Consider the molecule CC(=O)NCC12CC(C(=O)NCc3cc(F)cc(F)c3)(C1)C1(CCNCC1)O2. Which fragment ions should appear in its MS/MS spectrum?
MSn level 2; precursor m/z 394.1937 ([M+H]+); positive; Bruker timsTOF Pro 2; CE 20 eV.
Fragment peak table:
+++, > 30 %	347.1576 [C19H21F2N2O2+]; 365.1676 [C19H23F2N2O3+]; 376.1842 [C20H24F2N3O2+]; 394.1948 [C20H26F2N3O3+]
++, 5–30 %	162.0921; 174.0923; 205.1343; 233.1295; 251.1405 [C13H19N2O3+]; 288.1213 [C17H16F2NO+]; 317.1469 [C18H19F2N2O+]
+, ≤ 5 %	119.0862; 178.1237; 191.1189; 204.1027; 225.1607
CCS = 196.1
